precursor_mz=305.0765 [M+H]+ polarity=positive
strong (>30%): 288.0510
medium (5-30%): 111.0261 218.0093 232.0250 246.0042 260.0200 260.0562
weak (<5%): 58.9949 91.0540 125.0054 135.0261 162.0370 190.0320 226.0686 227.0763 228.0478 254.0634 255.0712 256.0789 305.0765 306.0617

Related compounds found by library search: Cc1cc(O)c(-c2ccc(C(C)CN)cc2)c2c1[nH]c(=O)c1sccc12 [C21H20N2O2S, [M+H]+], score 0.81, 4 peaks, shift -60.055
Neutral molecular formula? C15H16N2OS2
Exercise: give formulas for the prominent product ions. 288.0510 C15H14NOS2+, 232.0250 C12H10NS2+, 218.0093 C11H8NS2+
Structure, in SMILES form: c12sc(N=Cc3ccc(C)s3)c(C(N)=O)c1CCCC2
Title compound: 2-{[(5-methyl-2-thienyl)methylene]amino}-4,5,6,7-tetrahydro-1-benzothiophene-3-carboxamide
MS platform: Orbitrap ID-X
Which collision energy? NCE 15/20/60 merged
